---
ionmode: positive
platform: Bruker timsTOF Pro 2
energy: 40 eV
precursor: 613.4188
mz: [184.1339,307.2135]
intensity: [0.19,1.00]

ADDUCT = [2M+H]+
FORMULA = C16H26N4O2
SMILES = Cn1c(CN2CC(C)(C)OC3(CCOC3)C2)nnc1C1CC1
